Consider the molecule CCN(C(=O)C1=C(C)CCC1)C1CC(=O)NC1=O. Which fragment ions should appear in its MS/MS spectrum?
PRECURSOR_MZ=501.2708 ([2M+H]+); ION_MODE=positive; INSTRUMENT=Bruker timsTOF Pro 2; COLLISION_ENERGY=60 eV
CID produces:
m/z: 109.0659 Int.: 100 = C7H9O+ / m/z: 81.0708 Int.: 8 = C6H9+ / m/z: 162.0916 Int.: 7 = C10H12NO+ / m/z: 79.0536 Int.: 2 = C6H7+
